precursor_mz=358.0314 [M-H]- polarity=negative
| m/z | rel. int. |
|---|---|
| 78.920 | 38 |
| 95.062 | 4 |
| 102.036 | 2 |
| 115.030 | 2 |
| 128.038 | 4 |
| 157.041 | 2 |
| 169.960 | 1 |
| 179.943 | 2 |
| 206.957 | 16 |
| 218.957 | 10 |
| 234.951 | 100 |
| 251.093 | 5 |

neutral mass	359.0382
formula	C15H14BrN5O
fragments	251.093 C14H11N4O-, 218.957 C9H4BrN2-, 95.062 C5H7N2-, 78.920 Br-
diagnostic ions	78.920 = bromide
rdbe	11
smiles	Cc1cc(C(=O)Nc2cnn(-c3ccccc3Br)c2)n(C)n1
instrument	Bruker timsTOF Pro 2
collision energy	40 eV
ccs	181.3
